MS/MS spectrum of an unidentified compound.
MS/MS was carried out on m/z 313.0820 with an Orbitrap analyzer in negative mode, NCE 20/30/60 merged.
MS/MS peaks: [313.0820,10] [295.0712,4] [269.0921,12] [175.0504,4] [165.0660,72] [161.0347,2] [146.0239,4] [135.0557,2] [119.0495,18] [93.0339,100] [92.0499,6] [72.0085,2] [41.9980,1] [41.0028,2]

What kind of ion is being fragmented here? [M-H]-
What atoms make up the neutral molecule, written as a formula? C16H14N2O5
Deduced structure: O=C(COc1ccccc1)NNC(=O)c1ccccc1C(=O)O
